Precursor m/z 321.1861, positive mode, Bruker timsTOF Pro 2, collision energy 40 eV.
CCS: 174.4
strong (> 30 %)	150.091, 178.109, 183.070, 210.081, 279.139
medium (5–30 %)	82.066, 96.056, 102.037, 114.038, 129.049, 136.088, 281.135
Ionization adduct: [M+H]+. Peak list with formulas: 279.139 C12H19N6S+; 150.091 C7H10N4+; 136.088 C7H10N3+; 129.049 C5H9N2S+; 82.066 C5H8N+. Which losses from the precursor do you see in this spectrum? C3H6 (propene) to 279.139. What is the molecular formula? C15H24N6S. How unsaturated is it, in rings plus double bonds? 7. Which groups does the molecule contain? aniline nitrogen, piperidine. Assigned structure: CC(C)c1nsc(N2CCC(c3nncn3C(C)C)CC2)n1.
